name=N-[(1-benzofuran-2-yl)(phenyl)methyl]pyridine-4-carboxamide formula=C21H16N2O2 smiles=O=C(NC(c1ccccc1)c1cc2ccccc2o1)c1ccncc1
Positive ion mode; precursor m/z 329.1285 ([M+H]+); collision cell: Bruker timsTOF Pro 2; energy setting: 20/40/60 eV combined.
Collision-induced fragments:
+++ (over 30%):
178.078, 207.081, 329.129
++ (5 to 30%):
80.049, 222.092
+ (up to 5%):
177.070, 211.086
CCS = 192.6
